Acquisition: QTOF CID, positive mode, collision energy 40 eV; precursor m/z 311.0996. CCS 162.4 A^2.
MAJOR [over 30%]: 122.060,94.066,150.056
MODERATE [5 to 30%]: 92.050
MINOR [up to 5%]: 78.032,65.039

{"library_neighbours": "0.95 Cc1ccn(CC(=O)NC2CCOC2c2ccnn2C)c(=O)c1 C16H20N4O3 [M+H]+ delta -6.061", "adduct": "[M+H]+", "formula": "C15H13F3N2O2", "precursor_ion": "C15H14F3N2O2+", "fragments": "150.056 C8H8NO2+, 122.060 C7H8NO+, 92.050 C6H6N+", "rdbe": "9", "smiles": "Cc1ccc(OCC(=O)Nc2ccccc2C(F)(F)F)nc1"}
